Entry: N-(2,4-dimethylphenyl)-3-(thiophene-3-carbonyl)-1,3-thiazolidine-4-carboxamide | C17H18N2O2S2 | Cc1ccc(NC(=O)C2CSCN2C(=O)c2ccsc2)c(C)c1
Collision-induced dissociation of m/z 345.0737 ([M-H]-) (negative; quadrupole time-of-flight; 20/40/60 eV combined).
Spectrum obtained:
82.995 (6%)[C4H3S-] 84.974 (4%)[C3HOS-] 109.010 (3%) 120.081 (7%)[C8H10N-]
124.022 (3%)[C6H6NS-] 126.001 (3%)[C5H4NOS-] 152.018 (23%)[C7H6NOS-] 172.076 (2%)[C11H10NO-]
177.997 (8%)[C8H4NO2S-] 206.064 (7%)[C11H12NOS-] 299.086 (100%)[C16H15N2O2S-] 345.071 (2%)[C17H17N2O2S2-]
CCS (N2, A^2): 189.0
